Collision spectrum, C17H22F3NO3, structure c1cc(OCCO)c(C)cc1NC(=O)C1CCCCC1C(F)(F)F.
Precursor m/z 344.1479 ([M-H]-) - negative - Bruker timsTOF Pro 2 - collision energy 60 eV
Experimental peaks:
238.088=30; 223.065=4; 212.107=20 C14H14NO-; 212.071=12; 211.100=18 C14H13NO-; 211.077=7 C14H11O2-; 210.092=27 C14H12NO-; 210.056=9; 199.077=8 C13H11O2-; 197.085=12; 148.040=95 C8H6NO2-; 132.046=100 C8H6NO-; 131.038=9 C8H5NO-; 120.045=18 C7H6NO-; 106.043=4 C7H6O-; 92.051=30 C6H6N-
